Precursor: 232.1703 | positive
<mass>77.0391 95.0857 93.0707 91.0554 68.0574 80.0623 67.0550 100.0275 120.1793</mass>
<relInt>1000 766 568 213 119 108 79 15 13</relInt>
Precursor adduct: [M+H-NH3]+
What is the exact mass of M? 248.1889
Anyone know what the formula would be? C15H24N2O
What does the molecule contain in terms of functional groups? amide; primary amine
In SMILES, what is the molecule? NC1CC2CC(C(=O)NC3CCC=CCC3)CC12
Any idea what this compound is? rac-(1R,5R,6S)-6-amino-N-(cyclohept-4-en-1-yl)bicyclo[3.2.0]heptane-3-carboxamide
Instrument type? Bruker timsTOF Pro 2
Which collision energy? 60 eV
